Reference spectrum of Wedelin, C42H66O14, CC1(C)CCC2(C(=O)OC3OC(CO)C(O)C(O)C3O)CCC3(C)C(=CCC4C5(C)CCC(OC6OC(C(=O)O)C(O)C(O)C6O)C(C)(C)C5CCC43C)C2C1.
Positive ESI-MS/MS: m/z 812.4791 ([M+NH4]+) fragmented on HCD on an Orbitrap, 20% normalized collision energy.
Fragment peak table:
strong (>30%): 191.1797 [C14H23+] 439.3578 [C30H47O2+]
medium (5-30%): 180.0874 203.1799 [C15H23+] 205.1955 [C15H25+] 217.1957 [C16H25+] 247.1698 [C16H23O2+] 249.1853 [C16H25O2+] 393.3517 [C29H45+]
weak (<5%): 189.1639 [C14H21+] 235.1697 [C15H23O2+] 261.1853 [C17H25O2+]
